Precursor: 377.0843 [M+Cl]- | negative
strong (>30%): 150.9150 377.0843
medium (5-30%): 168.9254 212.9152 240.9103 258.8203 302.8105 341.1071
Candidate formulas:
C9H19F5N4O2S (0.0 ppm), C17H18N4O2S (-0.4 ppm), C17H24ClO3P (-0.8 ppm), C15H20FN2O4P (+1.2 ppm), C12H22O11 (-3.8 ppm); 36 CHNOPSFCl formulas within 5 ppm
Top-ranked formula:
C12H22O11
Biosynthesis-based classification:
Carbohydrates / Saccharides
Give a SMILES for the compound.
OCC1OC(OC2OC(CO)C(O)C(O)C2O)C(O)C(O)C1O
What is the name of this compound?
trehalose
Known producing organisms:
Caenorhabditis elegans, Streptomyces coelicolor, Streptomyces albidoflavus and 4 more
MS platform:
Orbitrap ID-X
CE:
NCE 20/30/60 merged
